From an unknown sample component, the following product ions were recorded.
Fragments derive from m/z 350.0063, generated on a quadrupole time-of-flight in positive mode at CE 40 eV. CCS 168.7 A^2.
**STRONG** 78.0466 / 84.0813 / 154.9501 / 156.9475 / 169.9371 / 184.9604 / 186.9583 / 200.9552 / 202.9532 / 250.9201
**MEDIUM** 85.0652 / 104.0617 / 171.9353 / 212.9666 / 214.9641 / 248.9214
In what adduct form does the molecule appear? [M+H]+. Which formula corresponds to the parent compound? C12H16BrNO4S. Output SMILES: COc1ccc(S(=O)(=O)NCC2CCCO2)cc1Br.
